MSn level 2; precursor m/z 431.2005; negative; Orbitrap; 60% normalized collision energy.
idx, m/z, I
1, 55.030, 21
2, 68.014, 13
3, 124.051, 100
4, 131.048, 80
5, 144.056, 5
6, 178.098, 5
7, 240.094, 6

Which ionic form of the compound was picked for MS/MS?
[M-H]-
If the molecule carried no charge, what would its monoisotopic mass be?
432.2074
Formula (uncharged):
C24H25FN6O
Suggested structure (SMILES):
CN(c1nccc(=O)[nH]1)C1CCN(c2nc3ccccc3n2Cc2ccc(F)cc2)CC1
State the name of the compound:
Mizolastine
